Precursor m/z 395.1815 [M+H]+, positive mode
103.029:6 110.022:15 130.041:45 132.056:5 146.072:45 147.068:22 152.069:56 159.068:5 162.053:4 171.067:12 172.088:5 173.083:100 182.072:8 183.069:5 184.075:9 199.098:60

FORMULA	C18H21F3N6O
PRECURSOR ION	C18H22F3N6O+
FRAGMENTS	199.098 C11H11N4+; 173.083 C9H9N4+; 152.069 C6H9F3N+
RDBE	10
GROUPS	lactam; tertiary amine; pyridine; piperazine; trifluoromethyl
NAME	3-(4-{pyrido[2,3-b]pyrazin-6-yl}piperazin-1-yl)-1-(2,2,2-trifluoroethyl)piperidin-2-one
SMILES	O=C1C(N2CCN(c3ccc4nccnc4n3)CC2)CCCN1CC(F)(F)F
INSTRUMENT	Bruker timsTOF Pro 2
COLLISION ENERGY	60 eV
CCS	186.0
